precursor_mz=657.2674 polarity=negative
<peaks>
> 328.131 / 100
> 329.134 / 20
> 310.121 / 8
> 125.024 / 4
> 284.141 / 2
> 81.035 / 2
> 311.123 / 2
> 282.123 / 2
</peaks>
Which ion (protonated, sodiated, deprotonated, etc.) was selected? [2M-H]-
Chemical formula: C17H19N3O4
Identify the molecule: rac-(1R,2R)-2-({1-[(4-methoxyphenyl)methyl]-1H-pyrazol-5-yl}carbamoyl)cyclobutane-1-carboxylic acid
Structure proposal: c1(OC)ccc(Cn2nccc2NC(=O)C2CCC2C(=O)O)cc1
Which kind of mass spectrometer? Bruker timsTOF Pro 2
CE: stepped 20/40/60 eV
Collision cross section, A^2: 242.4
